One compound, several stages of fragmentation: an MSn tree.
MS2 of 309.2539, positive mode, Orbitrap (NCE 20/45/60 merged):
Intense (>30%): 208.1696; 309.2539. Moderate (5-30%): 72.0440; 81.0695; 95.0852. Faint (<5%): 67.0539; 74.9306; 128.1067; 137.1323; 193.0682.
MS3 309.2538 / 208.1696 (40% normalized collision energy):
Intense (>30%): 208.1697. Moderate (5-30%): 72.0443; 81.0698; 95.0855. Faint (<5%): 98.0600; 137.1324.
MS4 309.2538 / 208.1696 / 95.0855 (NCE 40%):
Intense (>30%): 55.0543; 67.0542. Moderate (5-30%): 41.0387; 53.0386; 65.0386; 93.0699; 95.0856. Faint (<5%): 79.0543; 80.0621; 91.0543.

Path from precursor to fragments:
C18H33N2O2+, minus C5H11NO gives C13H22NO+, minus C6H11NO gives C7H11+
{"adduct": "[M+H]+", "formula": "C18H32N2O2", "smiles": "O=C(NCCN1CCC(O)CC1)C1CCCC2CCCCC21"}
